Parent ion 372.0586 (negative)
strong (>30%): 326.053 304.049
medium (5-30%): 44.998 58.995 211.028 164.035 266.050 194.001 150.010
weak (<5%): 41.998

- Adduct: [M+HCOO]-
- So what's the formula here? C14H17NO4S2
- Which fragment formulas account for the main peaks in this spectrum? 326.053 C14H16NO4S2-; 266.050 C12H12NO4S-; 58.995 C2H3S-; 44.998 CHO2-; 41.998 CNO-
- Is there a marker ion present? 41.998 = cyanate
- Elucidated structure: O=C(NCC1(O)CSCCSC1)c1ccc2c(c1)OCO2
- Instrument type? Orbitrap ID-X
- Which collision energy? merged NCE 15/20/60
